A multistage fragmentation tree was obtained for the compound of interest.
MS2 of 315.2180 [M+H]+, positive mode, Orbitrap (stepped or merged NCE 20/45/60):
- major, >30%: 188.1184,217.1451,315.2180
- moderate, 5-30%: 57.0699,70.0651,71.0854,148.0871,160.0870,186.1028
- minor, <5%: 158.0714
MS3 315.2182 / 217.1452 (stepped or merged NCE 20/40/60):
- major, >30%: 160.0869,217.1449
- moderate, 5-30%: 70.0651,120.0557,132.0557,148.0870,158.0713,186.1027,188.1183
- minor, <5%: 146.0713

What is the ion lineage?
C18H27N4O+, minus C6H10O gives C12H17N4+
Formula: C18H26N4O
Smiles: CCn1c(C2CCN(C(=O)CC(C)(C)C)C2)nc2cccnc21
Name: 1-(3-{3-ETHYL-3H-IMIDAZO[4,5-B]PYRIDIN-2-YL}PYRROLIDIN-1-YL)-3,3-DIMETHYLBUTAN-1-ONE
